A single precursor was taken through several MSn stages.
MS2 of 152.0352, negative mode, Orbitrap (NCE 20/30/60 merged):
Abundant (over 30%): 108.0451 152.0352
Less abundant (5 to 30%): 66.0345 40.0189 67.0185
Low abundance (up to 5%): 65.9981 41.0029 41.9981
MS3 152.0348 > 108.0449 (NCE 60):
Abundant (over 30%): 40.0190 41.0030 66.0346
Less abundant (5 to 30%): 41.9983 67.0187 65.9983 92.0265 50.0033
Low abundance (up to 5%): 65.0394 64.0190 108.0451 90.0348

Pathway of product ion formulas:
C7H6NO3- -(CO2)-> C6H6NO-
What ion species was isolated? [M-H]-
Composition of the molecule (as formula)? C7H7NO3
Connectivity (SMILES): Nc1ccc(C(=O)O)c(O)c1
What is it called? 4-Aminosalicylic acid
